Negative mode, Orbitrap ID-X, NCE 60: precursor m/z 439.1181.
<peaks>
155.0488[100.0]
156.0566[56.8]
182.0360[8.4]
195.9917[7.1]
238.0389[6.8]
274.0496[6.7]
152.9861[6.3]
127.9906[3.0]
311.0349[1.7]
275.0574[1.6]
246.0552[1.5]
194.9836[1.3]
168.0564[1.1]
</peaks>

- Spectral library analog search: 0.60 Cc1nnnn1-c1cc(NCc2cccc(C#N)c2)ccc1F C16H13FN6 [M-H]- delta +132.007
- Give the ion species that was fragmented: [M-H]-
- Top-ranked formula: C22H21ClN4O4
- Assign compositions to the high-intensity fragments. 195.9917 C7H3ClN3O2-, 182.0360 C10H4N3O-, 156.0566 C9H6N3-
- Molecule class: N-alkylindoles
- Translate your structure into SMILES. CC(C)Oc1ncc(-c2nc(-c3cccc4c3ccn4CCCC(=O)O)no2)cc1Cl
